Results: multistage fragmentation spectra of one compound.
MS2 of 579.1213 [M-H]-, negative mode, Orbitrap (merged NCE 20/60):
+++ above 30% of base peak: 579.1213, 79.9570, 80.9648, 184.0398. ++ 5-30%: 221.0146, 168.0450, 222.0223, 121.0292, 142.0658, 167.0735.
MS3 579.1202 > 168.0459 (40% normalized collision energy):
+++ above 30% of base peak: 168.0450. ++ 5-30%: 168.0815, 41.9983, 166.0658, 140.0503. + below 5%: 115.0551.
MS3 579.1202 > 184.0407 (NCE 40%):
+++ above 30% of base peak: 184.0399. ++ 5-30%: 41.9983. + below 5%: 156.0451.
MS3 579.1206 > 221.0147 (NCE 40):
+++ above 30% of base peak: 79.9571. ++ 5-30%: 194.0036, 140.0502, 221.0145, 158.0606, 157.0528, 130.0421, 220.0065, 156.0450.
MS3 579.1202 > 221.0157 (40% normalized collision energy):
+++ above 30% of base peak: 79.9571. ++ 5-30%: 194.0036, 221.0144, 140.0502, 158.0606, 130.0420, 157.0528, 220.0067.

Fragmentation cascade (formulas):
C32H23N2O7S- -(C21H17NO6S)-> C11H6NO-
C32H23N2O7S- -(C22H16NO4)-> C10H7NO3S-
C32H23N2O7S- -(C22H16NO4)-> C10H7NO3S-
FORMULA: C32H24N2O7S
SMILES: COC(=O)c1ccc(C(=O)Nc2ccc(-c3ccc(C(=O)Nc4cccc5cccc(S(=O)(=O)O)c45)cc3)cc2)cc1
NAME: DRI-C21045
